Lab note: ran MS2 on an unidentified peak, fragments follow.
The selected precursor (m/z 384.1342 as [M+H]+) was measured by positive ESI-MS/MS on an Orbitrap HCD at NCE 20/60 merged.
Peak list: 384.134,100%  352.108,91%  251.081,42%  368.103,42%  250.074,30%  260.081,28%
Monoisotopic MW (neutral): 383.1270
Elemental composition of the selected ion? C23H18N3O3+
For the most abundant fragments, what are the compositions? 368.103 C22H14N3O3+, 352.108 C22H14N3O2+, 260.081 C16H10N3O+
Propose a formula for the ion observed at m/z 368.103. C22H14N3O3+
Mass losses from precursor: CH4O (methanol) to 352.108
Composition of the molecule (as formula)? C23H17N3O3
Sum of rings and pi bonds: 17
Detected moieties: phenol, methoxy, benzene ring, imidazole
Predicted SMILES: COc1cccc(N=c2oc3cc(O)ccc3cc2-c2nc3ccccc3[nH]2)c1
